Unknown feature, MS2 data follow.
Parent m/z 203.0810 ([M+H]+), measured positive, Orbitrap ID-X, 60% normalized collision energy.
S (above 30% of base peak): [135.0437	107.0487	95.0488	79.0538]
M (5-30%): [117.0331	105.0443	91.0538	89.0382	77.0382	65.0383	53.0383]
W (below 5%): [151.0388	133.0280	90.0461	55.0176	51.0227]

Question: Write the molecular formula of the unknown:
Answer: C11H10N2O2
Question: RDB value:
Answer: 8
Question: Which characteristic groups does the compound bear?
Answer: carboxylic acid, benzene ring, pyrazole
Question: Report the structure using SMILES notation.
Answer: O=C(O)c1cccc(Cn2cccn2)c1
Question: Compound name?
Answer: 3-(1H-pyrazol-1-ylmethyl)benzoic acid
